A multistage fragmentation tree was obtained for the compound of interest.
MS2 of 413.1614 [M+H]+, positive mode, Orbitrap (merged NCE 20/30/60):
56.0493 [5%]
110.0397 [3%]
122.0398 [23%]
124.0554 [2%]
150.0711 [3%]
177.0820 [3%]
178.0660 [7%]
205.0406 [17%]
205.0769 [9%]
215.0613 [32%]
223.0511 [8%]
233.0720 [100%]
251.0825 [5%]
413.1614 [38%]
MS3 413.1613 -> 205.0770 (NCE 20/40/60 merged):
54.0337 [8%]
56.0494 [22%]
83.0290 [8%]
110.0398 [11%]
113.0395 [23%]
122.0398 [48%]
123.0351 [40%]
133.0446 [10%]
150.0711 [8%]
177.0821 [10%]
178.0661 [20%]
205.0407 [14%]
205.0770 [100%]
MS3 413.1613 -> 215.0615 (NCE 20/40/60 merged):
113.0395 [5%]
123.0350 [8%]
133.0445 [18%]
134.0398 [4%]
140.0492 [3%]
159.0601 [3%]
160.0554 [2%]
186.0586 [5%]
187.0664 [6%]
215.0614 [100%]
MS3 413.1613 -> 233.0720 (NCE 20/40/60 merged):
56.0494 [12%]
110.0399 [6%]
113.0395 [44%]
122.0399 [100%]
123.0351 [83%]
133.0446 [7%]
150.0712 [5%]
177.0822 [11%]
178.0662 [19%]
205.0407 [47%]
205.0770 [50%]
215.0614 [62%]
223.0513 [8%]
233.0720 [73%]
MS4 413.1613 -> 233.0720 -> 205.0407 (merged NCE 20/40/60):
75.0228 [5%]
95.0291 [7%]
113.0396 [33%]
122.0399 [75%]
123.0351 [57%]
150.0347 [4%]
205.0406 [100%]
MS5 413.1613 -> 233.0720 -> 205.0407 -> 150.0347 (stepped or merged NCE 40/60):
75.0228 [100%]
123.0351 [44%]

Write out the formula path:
C21H22FN4O4+ -(C10H12N2O3)-> C11H10FN2O+
C21H22FN4O4+ -(C9H14N2O3)-> C12H8FN2O+
C21H22FN4O4+ -(C9H12N2O2)-> C12H10FN2O2+ -(C2H4)-> C10H6FN2O2+ -(C2HNO)-> C8H5FNO+
Q: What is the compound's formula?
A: C21H21FN4O4
Q: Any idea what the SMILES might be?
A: C1CN(C(=O)c2ccco2)CCN1C(=O)c1nn(-c2ccc(F)cc2)cc1OCC
